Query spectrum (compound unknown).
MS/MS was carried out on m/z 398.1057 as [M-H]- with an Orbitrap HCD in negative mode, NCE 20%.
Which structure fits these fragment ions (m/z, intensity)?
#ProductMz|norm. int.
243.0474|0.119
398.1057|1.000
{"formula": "C21H21NO5S", "smiles": "C1(CN2C(=O)C(O)=C(C(=O)c3cccs3)C2c2cccc(OC)c2)CCCO1"}
